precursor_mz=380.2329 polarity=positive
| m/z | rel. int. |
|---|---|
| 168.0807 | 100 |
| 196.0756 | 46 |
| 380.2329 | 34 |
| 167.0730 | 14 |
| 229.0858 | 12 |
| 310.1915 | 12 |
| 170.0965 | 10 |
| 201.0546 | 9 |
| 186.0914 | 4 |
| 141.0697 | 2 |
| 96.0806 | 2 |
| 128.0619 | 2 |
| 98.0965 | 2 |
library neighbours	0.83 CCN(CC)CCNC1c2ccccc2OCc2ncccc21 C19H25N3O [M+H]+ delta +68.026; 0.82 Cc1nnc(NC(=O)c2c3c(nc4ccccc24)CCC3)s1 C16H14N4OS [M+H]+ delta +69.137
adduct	[M+H]+
neutral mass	379.2260
formula	C23H29N3O2
smiles	CC(C)C(=O)NCC1CCCN(C(=O)c2c3c(nc4ccccc24)CCC3)C1
instrument	Orbitrap ID-X
collision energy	NCE 20/45/60 merged
